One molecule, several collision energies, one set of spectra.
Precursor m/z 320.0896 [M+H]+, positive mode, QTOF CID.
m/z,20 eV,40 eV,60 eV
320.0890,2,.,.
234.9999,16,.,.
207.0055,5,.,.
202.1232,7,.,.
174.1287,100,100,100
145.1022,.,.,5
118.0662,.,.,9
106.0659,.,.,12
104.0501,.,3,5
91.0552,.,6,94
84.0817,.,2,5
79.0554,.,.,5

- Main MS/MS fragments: 234.9999 C10H7N2OS2+; 174.1287 C12H16N+; 106.0659 C7H8N+; 91.0552 C7H7+
- Chemical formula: C15H17N3OS2
- Predicted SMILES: O=C(C(Sc1nncs1)c1ccccc1)N1CCCCC1
